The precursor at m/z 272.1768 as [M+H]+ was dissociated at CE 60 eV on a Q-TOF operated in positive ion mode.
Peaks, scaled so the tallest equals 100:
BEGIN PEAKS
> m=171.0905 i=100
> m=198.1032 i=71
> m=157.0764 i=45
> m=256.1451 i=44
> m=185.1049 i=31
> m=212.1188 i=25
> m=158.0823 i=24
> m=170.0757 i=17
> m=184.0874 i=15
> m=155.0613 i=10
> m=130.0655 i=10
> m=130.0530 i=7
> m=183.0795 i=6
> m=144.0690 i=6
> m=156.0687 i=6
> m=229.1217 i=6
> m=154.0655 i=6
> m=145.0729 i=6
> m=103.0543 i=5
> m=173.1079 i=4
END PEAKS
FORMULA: C16H21N3O
SMILES: CC1CN(c2ncnc3ccc(C(C)C)cc23)CCO1
